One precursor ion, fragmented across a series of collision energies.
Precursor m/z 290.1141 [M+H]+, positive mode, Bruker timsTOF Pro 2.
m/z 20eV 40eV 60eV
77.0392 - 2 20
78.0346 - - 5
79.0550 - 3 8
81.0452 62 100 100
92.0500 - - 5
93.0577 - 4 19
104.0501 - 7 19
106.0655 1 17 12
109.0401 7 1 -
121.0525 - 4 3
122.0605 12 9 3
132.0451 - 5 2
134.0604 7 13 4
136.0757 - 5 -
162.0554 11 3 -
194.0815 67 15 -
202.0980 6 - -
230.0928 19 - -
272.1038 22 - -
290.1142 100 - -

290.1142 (C14H16N3O4+) rules the low-energy spectrum, and 81.0452 (C4H5N2+) rules the high-energy one.
Annotated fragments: 272.1038 C14H14N3O3+, 230.0928 C12H12N3O2+, 194.0815 C10H12NO3+, 162.0554 C9H8NO2+, 134.0604 C8H8NO+, 122.0605 C7H8NO+, 106.0655 C7H8N+, 104.0501 C7H6N+. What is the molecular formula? C14H15N3O4. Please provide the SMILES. COC(=O)COc1cccc(NC(=O)Cn2cccn2)c1.
